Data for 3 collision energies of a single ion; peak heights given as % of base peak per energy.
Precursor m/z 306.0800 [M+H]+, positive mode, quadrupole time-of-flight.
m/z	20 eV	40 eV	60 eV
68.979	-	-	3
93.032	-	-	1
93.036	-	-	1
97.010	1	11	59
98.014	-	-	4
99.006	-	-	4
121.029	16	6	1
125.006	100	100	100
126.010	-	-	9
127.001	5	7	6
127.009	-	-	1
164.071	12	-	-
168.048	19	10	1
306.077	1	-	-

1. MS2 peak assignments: 168.048 C8H10NOS+, 164.071 C9H10NO2+, 125.006 C6H5OS+, 121.029 C7H5O2+, 97.010 C5H5S+
2. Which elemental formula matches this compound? C15H15NO4S
3. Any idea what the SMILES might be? Cc1cscc1C(=O)NCCOc1ccc(C(=O)O)cc1
